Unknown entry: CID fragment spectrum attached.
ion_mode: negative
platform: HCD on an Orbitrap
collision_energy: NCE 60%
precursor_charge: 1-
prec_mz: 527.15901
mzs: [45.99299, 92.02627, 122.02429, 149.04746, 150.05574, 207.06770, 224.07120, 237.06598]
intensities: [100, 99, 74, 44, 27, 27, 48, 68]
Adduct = [M+Cl]-
Formula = C27H28N2O7
Class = Pyridines and derivatives / Hydropyridines
Smiles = COCCOC(=O)C1=C(C)NC(C)=C(C(=O)OCC=Cc2ccccc2)C1c1cccc([N+](=O)[O-])c1
Name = cilnidipine
